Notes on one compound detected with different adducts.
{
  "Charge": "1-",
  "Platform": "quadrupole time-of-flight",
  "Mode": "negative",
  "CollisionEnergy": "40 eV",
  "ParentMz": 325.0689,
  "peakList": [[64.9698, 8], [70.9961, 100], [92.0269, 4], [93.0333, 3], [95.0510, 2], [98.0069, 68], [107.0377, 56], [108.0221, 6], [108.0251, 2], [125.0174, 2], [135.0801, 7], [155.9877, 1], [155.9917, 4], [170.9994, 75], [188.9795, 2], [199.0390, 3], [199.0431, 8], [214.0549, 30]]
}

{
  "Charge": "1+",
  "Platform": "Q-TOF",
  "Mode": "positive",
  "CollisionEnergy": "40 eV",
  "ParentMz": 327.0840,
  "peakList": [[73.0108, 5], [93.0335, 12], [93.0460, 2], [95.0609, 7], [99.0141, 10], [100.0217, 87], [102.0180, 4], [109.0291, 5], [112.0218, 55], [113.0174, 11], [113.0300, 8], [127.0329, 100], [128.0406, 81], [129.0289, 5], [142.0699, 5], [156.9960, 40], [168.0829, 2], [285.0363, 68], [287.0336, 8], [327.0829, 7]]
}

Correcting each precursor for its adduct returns 326.0762 from 325.0689 as [M-H]-, 326.0767 from 327.0840 as [M+H]+.
- Assigned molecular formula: C14H18N2O3S2
- Exercise: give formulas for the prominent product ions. from the [M-H]- precursor, 214.0549 C9H12NO3S-; 199.0431 C9H11O3S-; 170.9994 C6H5NO3S-; 98.0069 C4H4NS-; 64.9698 HO2S-
- In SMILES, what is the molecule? Cc1ncsc1CNS(=O)(=O)c1ccc(OC(C)C)cc1
